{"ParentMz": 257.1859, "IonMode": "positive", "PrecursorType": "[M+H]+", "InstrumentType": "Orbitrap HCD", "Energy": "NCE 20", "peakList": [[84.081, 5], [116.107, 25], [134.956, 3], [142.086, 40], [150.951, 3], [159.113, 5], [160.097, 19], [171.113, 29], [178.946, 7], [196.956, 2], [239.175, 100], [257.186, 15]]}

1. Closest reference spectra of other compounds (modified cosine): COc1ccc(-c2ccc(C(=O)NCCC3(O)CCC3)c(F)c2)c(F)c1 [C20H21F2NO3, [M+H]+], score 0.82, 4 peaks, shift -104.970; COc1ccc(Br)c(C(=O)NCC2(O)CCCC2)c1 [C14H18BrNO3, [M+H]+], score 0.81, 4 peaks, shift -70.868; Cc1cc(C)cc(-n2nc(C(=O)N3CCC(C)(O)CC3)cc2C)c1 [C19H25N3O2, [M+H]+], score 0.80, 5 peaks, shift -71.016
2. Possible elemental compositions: C13H24N2O3 (-0.3 ppm)
3. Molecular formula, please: C13H24N2O3
4. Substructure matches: alcohol, methoxy, urea, piperidine
5. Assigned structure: O=C(NCCC1(O)CCC1)N1CCCC(OC)C1
6. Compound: N-[2-(1-hydroxycyclobutyl)ethyl]-3-methoxypiperidine-1-carboxamide
